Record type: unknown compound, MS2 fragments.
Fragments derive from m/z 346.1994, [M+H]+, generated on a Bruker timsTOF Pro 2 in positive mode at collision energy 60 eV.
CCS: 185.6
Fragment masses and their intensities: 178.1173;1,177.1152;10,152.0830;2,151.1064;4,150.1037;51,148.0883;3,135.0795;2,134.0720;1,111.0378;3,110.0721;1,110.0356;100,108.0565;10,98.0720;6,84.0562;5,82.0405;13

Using [M+H]+, the arithmetic 346.1994 - 1.0073 gives 345.1921 Da for M.
Formula: C16H23N7O2, +2.3 ppm, RDBE 9 (one of 33 candidates at 10 ppm).
Can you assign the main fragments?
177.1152 C9H13N4+, loss of C7H11N3O2
150.1037 C8H12N3+, loss of C8H12N4O2
110.0356 C4H4N3O+, loss of C12H20N4O
108.0565 C5H6N3+, loss of C11H18N4O2
98.0720 C4H8N3+, loss of C12H16N4O2
84.0562 C3H6N3+, loss of C13H18N4O2
82.0405 C3H4N3+, loss of C13H20N4O2
ID: CC(C)n1ccc(NC(=O)NC2CCCN(c3ccn(C)n3)C2=O)n1  FORMULA: C16H23N7O2
